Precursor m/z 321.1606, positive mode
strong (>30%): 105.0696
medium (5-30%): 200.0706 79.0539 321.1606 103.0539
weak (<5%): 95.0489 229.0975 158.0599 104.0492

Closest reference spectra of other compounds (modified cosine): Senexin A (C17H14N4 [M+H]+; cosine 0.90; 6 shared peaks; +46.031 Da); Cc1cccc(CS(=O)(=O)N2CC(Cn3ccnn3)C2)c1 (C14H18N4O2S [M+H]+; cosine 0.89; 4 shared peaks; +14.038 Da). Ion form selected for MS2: [M+H]+. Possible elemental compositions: C15H23F3N2S (-0.3 ppm), C14H25ClF4O (+1.0 ppm), C20H20N2O2 (+2.6 ppm), C10H18F2N8O2 (+3.9 ppm); 20 CHNOPSFCl formulas within 5 ppm. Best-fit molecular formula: C20H20N2O2. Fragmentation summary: 200.0706 C12H10NO2+, 105.0696 C8H9+, 79.0539 C6H7+. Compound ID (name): N-[(2-METHYLPHENYL)METHYL]-3-(3-PHENYL-1,2-OXAZOL-4-YL)PROPANAMIDE. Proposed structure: Cc1ccccc1CNC(=O)CCc1conc1-c1ccccc1. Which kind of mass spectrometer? Orbitrap ID-X. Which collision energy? stepped or merged NCE 20/30/60.
